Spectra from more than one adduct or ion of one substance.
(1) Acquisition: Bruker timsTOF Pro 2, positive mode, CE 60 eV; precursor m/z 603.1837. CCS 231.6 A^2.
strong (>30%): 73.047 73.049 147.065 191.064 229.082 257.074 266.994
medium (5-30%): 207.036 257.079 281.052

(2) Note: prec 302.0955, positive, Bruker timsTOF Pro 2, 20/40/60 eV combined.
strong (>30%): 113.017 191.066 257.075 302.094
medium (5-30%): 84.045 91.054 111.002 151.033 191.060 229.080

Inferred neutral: 301.0882 from 603.1837 as [2M+H]+, 301.0882 from 302.0955 as [M+H]+
1. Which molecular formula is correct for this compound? C15H15N3O2S
2. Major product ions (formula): from the [2M+H]+ precursor, 257.074 C14H13N2OS+, 191.064 C10H11N2S+
3. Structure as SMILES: O=C1CCC(C(=O)Nc2nc(Cc3ccccc3)cs2)N1
